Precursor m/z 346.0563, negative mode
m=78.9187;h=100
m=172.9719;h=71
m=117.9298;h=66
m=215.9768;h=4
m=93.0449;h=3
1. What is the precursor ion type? [M-H]-
2. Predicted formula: C16H18BrN3O
3. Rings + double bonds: 9
4. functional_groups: amide; benzene ring; pyrazole; aryl bromide
5. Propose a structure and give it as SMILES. CCc1n[nH]c(C(=O)NC2CCc3ccccc3C2)c1Br
6. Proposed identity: 4-bromo-3-ethyl-N-(1,2,3,4-tetrahydronaphthalen-2-yl)-1H-pyrazole-5-carboxamide
7. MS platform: Bruker timsTOF Pro 2
8. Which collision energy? 40 eV
9. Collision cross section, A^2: 180.9
